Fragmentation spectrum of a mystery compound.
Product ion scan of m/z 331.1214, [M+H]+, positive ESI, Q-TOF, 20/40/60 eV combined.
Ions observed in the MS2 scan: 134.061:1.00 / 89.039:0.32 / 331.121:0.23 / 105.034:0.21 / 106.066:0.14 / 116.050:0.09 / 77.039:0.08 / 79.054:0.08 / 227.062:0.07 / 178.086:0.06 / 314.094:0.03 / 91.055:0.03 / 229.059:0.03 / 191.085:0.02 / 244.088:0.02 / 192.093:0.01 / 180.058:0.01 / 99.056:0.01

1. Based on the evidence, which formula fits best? C18H19ClN2O2
2. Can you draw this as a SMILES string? NCc1ccc(C(=O)N2CCOC(c3ccccc3Cl)C2)cc1
